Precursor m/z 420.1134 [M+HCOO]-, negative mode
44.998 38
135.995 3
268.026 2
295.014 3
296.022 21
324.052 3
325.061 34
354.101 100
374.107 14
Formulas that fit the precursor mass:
C11H21Cl2F2N7O (-0.2 ppm), C19H19ClFN3O2 (+0.6 ppm), C17H15F2N5O3 (+2.4 ppm), C18H22N3O2PS (-4.9 ppm); 52 CHNOPSFCl formulas within 5 ppm
Identify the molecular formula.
C19H19ClFN3O2
What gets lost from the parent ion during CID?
CH2O2 (formic acid from the adduct) to 374.107
Deduced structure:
CCOc1cc2ncnc(NCc3c(F)cccc3Cl)c2cc1OCC
Best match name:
N-(2-chloro-6-fluorobenzyl)-6,7-diethoxyquinazolin-4-amine
Which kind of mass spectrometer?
Orbitrap ID-X
Energy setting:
merged NCE 15/20/60
